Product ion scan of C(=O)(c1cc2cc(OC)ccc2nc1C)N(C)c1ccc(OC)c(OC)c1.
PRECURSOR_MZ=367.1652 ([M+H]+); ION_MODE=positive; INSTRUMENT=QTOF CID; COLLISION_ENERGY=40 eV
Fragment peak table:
strong (>30%): 172.076 200.071
medium (5-30%): 202.088 337.119 351.135 367.167
weak (<5%): 129.058 145.065 152.071 157.053 158.060 307.109 323.139
